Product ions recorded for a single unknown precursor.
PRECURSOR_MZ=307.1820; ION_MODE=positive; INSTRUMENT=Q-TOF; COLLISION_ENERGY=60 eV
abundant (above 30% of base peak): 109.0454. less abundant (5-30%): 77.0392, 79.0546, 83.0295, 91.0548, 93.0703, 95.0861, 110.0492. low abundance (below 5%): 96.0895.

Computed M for [M+H]+: 307.1820 - 1.0073 = 306.1747
Of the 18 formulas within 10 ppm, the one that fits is C17H23FN2O2 (+1.2 ppm, RDBE 7).
Taking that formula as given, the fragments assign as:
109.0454 C7H6F+, loss of C10H18N2O2; fluorobenzyl
95.0861 C7H11+, loss of C10H13FN2O2
93.0703 C7H9+, loss of C10H15FN2O2
79.0546 C6H7+, loss of C11H17FN2O2
Substructure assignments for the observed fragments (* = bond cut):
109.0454 *Cc1ccccc1F
93.0703 *Cc1ccccc1*
79.0546 *c1ccccc1*
What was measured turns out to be O=C(NCc1ccccc1F)NC1CCCC12CCOCC2, i.e. C17H23FN2O2.
